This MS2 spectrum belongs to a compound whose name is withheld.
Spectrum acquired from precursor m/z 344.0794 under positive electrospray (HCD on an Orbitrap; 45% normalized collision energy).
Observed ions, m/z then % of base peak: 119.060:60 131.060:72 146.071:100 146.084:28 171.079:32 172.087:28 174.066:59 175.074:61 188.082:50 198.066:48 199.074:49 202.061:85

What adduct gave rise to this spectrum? [M+H]+. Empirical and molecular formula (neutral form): C17H14ClN3O3. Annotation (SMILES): Cc1nc2ccccn2c(=O)c1NC(=O)COc1ccc(Cl)cc1.
